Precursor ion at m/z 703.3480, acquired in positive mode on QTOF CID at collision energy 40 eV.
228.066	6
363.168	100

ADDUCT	[2M+Na]+
NEUTRAL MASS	340.1787
FORMULA	C20H24N2O3
SMILES	N(C)(C(=O)c1ccco1)c1ccccc1C(=O)N1CCC(CCC)C1
NAME	N-methyl-N-[2-(3-propylpyrrolidine-1-carbonyl)phenyl]furan-2-carboxamide
